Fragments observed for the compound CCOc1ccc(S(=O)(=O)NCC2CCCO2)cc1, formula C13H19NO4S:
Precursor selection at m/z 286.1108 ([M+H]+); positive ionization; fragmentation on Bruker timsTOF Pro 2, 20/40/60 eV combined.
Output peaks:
84.081 : 100
185.028 : 16
286.111 : 8
121.065 : 7
77.039 : 7
67.055 : 6
109.029 : 6
91.054 : 5
137.060 : 3
65.039 : 3
Collision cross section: 168.1
